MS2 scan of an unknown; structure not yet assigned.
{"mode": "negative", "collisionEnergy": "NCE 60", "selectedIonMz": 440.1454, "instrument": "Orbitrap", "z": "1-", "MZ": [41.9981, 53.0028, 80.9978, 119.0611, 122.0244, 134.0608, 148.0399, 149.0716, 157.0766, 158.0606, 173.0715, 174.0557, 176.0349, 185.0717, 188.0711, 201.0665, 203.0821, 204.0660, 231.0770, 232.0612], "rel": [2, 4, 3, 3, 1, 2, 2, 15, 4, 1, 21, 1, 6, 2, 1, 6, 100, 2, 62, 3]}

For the [M+HCOO]- case the neutral comes to 440.1454 - 44.9982 = 395.1472 Da.
Entry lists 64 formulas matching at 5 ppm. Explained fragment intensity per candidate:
C16H22ClN7O3 -0.2 ppm, 100%
C15H22N7O4P +0.3 ppm, 100%
C21H21N3O5 -2.3 ppm, 100%
Coverage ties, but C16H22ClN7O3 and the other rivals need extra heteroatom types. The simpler C21H21N3O5 is right (-2.3 ppm; RDBE 13).
Fragment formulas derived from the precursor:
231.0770 C12H11N2O3-, loss of C10H11NO4
203.0821 C11H11N2O2-, loss of C11H11NO5
201.0665 C11H9N2O2-, loss of C11H13NO5
176.0349 C9H6NO3-, loss of C13H16N2O4
173.0715 C10H9N2O-, loss of C12H13NO6
157.0766 C10H9N2-, loss of C12H13NO7
149.0716 C8H9N2O-, loss of C14H13NO6
Likely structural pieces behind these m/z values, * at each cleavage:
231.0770 *C(=O)CC(*)C(=O)Nc1cnc2c(c1)COCC2
176.0349 *C(=O)N(*)c1ccc2c(c1)OCCO2
149.0716 *Nc1cnc2c(c1)COCC2
Record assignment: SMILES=O=C(Nc1cnc2c(c1)COCC2)C1CC(=O)N(c2ccc3c(c2)OCCO3)C1; formula=C21H21N3O5
